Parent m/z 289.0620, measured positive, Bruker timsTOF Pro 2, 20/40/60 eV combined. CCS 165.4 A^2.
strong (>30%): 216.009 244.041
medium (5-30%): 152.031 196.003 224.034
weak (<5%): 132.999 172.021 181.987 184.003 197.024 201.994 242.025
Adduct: [M+H]+
Neutral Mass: 288.0544
Formula: C12H11F3N2OS
Rdbe: 7
Groups: amide, nitrile, thioether, benzene ring, trifluoromethyl
Smiles: CCC(Sc1ccc(C#N)c(C(F)(F)F)c1)C(N)=O
